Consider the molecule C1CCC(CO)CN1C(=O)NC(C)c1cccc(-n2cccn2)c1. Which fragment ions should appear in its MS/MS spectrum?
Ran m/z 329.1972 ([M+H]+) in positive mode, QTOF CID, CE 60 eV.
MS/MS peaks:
above 30% of base peak: 77.0380,98.0963,103.0541,116.1071,117.0696,127.0542,129.0568,130.0650,143.0722,144.0811,156.0684,171.0915
5-30%: 81.0695,115.0542,155.0614,169.0759
CCS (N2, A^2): 171.8
